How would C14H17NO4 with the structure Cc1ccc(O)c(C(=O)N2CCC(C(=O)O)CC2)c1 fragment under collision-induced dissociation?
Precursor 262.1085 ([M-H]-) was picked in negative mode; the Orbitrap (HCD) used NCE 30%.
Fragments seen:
128.0712 [1000] / 218.1178 [736] / 151.0394 [170] / 262.1075 [166] / 150.0553 [143] /
107.0497 [90]
